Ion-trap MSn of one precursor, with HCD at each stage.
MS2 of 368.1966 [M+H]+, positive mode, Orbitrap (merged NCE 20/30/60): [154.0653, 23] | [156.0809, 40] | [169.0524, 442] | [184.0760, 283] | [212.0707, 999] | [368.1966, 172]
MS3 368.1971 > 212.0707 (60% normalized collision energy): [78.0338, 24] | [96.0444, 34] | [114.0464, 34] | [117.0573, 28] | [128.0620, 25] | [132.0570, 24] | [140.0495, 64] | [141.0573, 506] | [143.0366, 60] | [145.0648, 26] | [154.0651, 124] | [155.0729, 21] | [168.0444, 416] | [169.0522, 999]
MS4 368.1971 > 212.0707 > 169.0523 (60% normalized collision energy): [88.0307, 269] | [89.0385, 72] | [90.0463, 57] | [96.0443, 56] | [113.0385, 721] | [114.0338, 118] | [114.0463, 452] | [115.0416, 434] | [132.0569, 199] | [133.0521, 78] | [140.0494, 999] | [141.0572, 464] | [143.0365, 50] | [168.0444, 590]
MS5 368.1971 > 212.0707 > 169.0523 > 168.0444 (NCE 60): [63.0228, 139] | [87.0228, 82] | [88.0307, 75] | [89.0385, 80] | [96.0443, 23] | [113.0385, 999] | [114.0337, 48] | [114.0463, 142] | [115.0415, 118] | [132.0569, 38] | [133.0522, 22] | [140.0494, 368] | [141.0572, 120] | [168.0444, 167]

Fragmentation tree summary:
C21H26N3O3+ -(C8H16N2O)-> C13H10NO2+ -(C2H3O)-> C11H7NO+ -(H)-> C11H6NO+
formula	C21H25N3O3
smiles	COc1ccc(C(=O)N2CCC(N(C)C(C)=O)CC2)cc1-c1ccccn1
